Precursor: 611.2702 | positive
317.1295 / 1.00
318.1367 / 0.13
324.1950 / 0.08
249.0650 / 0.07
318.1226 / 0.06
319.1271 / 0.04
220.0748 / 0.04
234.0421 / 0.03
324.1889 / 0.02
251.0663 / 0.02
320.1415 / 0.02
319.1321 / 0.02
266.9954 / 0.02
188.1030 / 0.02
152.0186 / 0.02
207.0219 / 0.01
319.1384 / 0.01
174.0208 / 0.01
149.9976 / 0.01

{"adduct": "[2M+Na]+", "formula": "C15H22N2O2S", "fragments": "317.1295 C15H22N2NaO2S+", "rdbe": "6", "instrument": "Bruker timsTOF Pro 2", "collision_energy": "60 eV", "ccs": "236.8"}
